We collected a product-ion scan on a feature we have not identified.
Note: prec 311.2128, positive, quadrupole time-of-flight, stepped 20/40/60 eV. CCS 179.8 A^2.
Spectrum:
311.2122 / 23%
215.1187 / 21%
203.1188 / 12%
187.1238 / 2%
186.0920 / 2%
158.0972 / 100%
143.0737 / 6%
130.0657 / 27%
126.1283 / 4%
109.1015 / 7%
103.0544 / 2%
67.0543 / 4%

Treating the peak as [M+H-H2O]+ leaves a neutral of 311.2128 + 17.0033 = 328.2161 Da.
Against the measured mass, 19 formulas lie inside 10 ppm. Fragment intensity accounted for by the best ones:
C11H30FN6O2P +2.7 ppm, 85%
C20H28N2O2 +3.1 ppm, 100%
C10H26F2N8O2 +4.3 ppm, 81%
C13H25FN8O +7.8 ppm, 81%
Top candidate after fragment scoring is C20H28N2O2 at +3.1 ppm with RDBE 8.
Assigned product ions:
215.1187 C13H15N2O+, loss of C7H12
203.1188 C12H15N2O+, loss of C8H12
158.0972 C11H12N+, loss of C9H15NO
143.0737 C10H9N+, loss of C10H18NO
130.0657 C9H8N+, loss of C11H19NO; indolylmethyl (quinolinium)
126.1283 C8H16N+, loss of C12H11NO
109.1015 C8H13+, loss of C12H14N2O
67.0543 C5H7+, loss of C15H20N2O
Which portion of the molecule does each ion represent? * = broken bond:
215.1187 *CNC(=O)Cc1cn(CC)c2ccccc12
203.1188 *NC(=O)Cc1cn(CC)c2ccccc12
158.0972 *Cc1cn(CC)c2ccccc12
143.0737 *c1cn(CC)c2ccccc12
Here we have N-(2-cyclopentyl-2-hydroxypropyl)-2-(1-ethyl-1H-indol-3-yl)acetamide, C20H28N2O2, whose SMILES is CCn1cc(CC(=O)NCC(C)(O)C2CCCC2)c2ccccc21.
